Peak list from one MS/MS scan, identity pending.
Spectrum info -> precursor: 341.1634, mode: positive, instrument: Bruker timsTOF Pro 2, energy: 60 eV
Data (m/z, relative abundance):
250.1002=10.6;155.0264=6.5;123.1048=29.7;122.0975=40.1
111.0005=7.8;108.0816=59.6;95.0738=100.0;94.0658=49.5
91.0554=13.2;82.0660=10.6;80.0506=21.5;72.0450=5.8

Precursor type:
[M+H]+
Which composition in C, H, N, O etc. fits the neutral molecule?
C17H25ClN2O3
Connectivity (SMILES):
CN(C)C(=O)CC1(O)CCCN(CCOc2ccc(Cl)cc2)C1
Identified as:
2-{1-[2-(4-chlorophenoxy)ethyl]-3-hydroxypiperidin-3-yl}-N,N-dimethylacetamide
